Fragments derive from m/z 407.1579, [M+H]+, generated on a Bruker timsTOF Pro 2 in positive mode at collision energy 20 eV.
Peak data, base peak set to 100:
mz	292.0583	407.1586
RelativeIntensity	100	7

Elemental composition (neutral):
C19H26N4O2S2
Best-matching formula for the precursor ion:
C19H27N4O2S2+
What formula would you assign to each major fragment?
292.0583 C13H14N3OS2+
Which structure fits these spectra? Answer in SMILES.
CC1CCc2c(sc3nc(SCC(=O)N4CC(C)OC(C)C4)nc(N)c23)C1
